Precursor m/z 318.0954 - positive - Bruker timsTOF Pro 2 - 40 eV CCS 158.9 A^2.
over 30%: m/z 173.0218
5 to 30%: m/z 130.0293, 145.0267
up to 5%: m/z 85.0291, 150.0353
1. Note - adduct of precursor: [M+H]+
2. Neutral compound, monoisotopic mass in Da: 317.0875
3. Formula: C14H14F3NO4
4. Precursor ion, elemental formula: C14H15F3NO4+
5. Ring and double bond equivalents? 7
6. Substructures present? carboxylic acid, amide, benzene ring, morpholine, trifluoromethyl
7. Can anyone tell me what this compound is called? 2-{4-[2-(trifluoromethyl)benzoyl]morpholin-2-yl}acetic acid
8. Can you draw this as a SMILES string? O=C(O)CC1CN(C(=O)c2ccccc2C(F)(F)F)CCO1
